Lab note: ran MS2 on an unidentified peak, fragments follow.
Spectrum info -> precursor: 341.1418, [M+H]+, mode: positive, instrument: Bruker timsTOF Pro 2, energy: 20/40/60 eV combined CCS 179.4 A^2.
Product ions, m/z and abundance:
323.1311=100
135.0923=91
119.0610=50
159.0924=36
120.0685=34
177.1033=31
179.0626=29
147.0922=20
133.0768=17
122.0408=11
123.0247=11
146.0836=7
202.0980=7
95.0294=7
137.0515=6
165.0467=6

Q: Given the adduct [M+H]+, what is the neutral mass? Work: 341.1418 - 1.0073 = 340.1345 Da.
59 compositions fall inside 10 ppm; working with C18H17FN4O2 (+2.9 ppm; RDBE 12).
Identify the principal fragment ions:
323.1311 C18H16FN4O+, loss of water (H2O)
179.0626 C9H8FN2O+, loss of C9H10N2O
147.0922 C9H11N2+, loss of C9H7FN2O2
146.0836 C9H10N2+, loss of C9H8FN2O2
120.0685 C7H8N2+, loss of C11H10FN2O2
It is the C18H17FN4O2 compound drawn as CC(=O)N(C)c1ccccc1NCc1nnc(-c2ccc(F)cc2)o1.
